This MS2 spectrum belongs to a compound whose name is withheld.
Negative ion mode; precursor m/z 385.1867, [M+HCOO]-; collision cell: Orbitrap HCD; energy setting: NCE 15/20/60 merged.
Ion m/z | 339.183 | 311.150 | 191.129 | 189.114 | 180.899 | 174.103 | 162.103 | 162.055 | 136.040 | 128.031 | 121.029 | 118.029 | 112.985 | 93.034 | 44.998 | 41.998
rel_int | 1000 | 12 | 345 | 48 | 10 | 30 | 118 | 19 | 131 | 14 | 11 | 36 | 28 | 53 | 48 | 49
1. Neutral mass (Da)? 340.1899
2. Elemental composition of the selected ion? C20H25N4O4-
3. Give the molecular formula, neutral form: C19H24N4O2
4. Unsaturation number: 10
5. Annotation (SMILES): CCOc1ccccc1C(=O)N1CCC(c2nc(C3CC3)n[nH]2)CC1
6. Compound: 4-(5-CYCLOPROPYL-4H-1,2,4-TRIAZOL-3-YL)-1-(2-ETHOXYBENZOYL)PIPERIDINE
